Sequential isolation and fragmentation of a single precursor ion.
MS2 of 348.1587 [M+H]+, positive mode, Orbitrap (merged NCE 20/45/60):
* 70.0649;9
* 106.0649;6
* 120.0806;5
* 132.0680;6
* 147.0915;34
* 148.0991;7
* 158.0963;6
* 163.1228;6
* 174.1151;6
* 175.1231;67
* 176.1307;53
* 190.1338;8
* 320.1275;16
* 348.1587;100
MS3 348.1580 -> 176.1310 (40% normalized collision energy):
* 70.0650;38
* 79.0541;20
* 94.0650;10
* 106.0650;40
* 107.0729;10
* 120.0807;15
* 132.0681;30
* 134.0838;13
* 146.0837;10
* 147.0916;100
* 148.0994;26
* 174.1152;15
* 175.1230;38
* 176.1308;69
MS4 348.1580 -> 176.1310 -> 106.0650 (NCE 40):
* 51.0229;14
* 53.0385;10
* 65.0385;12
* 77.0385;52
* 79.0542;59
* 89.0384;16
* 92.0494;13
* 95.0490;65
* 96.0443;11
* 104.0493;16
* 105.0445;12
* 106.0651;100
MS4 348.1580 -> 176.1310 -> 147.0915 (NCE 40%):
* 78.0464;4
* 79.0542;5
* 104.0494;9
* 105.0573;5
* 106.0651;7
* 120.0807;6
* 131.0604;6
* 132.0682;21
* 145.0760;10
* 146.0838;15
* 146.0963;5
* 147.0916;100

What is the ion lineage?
C17H23ClN5O+ -(C6H7ClN3O)-> C11H16N2+ -(C4H8N)-> C7H8N+
C17H23ClN5O+ -(C6H7ClN3O)-> C11H16N2+ -(C2H5)-> C9H11N2+
formula: C17H22ClN5O
smiles: CCOc1nc(NCc2cc(C)nc(N3CCCC3)c2)ncc1Cl
